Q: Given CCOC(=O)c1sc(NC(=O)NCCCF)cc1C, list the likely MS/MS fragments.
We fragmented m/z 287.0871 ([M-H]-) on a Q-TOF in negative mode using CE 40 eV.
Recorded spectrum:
strong (>30%): 82.9961 110.0070 138.0022
medium (5-30%): 110.9909
